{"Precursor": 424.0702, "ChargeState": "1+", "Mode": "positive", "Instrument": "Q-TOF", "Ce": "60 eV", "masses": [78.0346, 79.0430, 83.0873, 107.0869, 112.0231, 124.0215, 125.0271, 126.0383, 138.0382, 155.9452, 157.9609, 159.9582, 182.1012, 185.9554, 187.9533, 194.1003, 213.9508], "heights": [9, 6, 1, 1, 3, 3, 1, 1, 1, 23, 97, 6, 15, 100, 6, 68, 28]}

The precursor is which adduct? [M+H]+. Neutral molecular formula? C18H22BrN3O2S. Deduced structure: O=C(Cn1cc(Br)ccc1=O)NCCc1nc(C2CCCCC2)cs1.
